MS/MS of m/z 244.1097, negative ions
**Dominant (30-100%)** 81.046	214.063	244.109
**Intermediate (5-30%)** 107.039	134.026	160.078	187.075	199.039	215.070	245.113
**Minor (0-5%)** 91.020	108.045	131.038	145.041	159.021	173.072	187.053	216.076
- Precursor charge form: [M-H]-
- What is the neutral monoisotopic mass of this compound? 245.1164
- State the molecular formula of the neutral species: C13H15N3O2
- Note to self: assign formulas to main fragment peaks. 215.070 C11H9N3O2-; 214.063 C11H8N3O2-; 134.026 C7H4NO2-; 107.039 C6H5NO-; 81.046 C4H5N2-
- Identified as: N-(3-ethoxyphenyl)-3-methyl-1H-pyrazole-5-carboxamide
- SMILES: CCOc1cccc(NC(=O)c2cc(C)n[nH]2)c1
- Which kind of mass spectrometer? Bruker timsTOF Pro 2
- Which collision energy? 20/40/60 eV combined
- Collision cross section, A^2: 163.4
